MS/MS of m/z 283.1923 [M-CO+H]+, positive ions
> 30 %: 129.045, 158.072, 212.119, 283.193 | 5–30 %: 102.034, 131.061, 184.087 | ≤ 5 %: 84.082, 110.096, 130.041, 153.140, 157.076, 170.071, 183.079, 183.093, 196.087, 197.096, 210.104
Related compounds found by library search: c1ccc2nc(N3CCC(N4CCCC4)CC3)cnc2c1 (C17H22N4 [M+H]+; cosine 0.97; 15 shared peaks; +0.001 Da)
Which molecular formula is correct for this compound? C18H22N4O
Peak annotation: 212.119 C13H14N3+, 158.072 C9H8N3+, 129.045 C8H5N2+
Compound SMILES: COC1CC(c2nc(C)c(C)[nH]2)N(Cc2ccc(C#N)cc2)C1
Instrument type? Bruker timsTOF Pro 2
Collision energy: stepped 20/40/60 eV
CCS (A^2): 161.4
